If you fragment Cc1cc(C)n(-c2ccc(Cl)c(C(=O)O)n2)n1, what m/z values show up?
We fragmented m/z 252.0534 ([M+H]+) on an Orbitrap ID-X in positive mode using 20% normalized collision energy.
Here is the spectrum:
Ion m/z:
171.079 206.048 208.063 224.058 234.043 252.053
Int.:
6 9 8 55 3 100
